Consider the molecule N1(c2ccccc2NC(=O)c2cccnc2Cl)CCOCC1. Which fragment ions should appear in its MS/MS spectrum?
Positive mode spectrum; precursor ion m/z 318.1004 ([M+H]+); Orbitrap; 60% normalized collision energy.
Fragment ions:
strong (>30%): 139.9894 [C6H3ClNO+] 112.0389
medium (5-30%): 130.0050 145.0756 [C9H9N2+] 111.9945 [C5H3ClN+]
weak (<5%): 242.0478 [C13H9ClN3+] 119.0600 [C7H7N2+] 163.0862 [C9H11N2O+] 126.0101 118.0521 [C7H6N2+] 206.0711 [C13H8N3+] 132.0677 [C8H8N2+]
